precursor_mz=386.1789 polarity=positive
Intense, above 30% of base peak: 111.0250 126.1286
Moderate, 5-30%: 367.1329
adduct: [M+H]+
formula: C19H28FNO4S
fragments: 126.1286 C8H16N+, 111.0250 C6H4FO+
smiles: CC(C)C(C)N(C1CC1)S(=O)(=O)c1ccc(OC2CCOCC2)c(F)c1
instrument: Bruker timsTOF Pro 2
collision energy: 40 eV
ccs: 297.4
